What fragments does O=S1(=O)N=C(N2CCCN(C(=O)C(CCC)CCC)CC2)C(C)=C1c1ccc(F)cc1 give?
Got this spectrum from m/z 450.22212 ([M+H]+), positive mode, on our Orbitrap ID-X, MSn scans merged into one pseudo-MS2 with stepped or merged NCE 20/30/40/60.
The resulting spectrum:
STRONG (>30%): 57.06966 [C4H9+]; 324.11747 [C15H19FN3O2S+] | MEDIUM (5-30%): 56.04941 [C3H6N+]; 99.09151 [C5H11N2+]; 99.11638 [C7H15+]; 133.04466 [C9H6F+]; 160.05557 [C10H7FN+]; 189.08223 [C11H10FN2+]; 217.11371 [C13H14FN2+]; 228.11256; 232.12481; 271.15534; 281.07563 [C13H14FN2O2S+]; 450.22044 [C23H33FN3O3S+] | WEAK (<5%): 44.04946 [C2H6N+]; 70.06502 [C4H8N+]; 84.08070 [C5H10N+]; 127.11134 [C8H15O+]; 135.06045 [C9H8F+]; 190.10264
